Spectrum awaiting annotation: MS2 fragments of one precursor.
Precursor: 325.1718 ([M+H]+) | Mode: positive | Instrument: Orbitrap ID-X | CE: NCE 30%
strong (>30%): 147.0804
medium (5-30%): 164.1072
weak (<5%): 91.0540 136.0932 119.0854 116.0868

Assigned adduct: [M+H]+. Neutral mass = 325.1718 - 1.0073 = 324.1645 Da.
Taking C17H22F2N2O2 from the 18 candidates at 5 ppm (-1.3 ppm error, RDBE 7).
Annotated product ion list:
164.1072 C10H14NO+, loss of C7H9F2NO
147.0804 C10H11O+, loss of C7H12F2N2O
136.0932 C6H12F2N+, loss of C11H11NO2
91.0540 C7H7+, loss of C10H16F2N2O2; benzyl/tropylium
Candidate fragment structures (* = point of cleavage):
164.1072 *NCC1CCOc2ccccc21
147.0804 *CC1CCOc2ccccc21
136.0932 *NC1CCC(F)(F)CC1
Assigned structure c12ccccc1C(CNC(=O)NC1CCC(F)(F)CC1)CCO2; molecular formula C17H22F2N2O2.
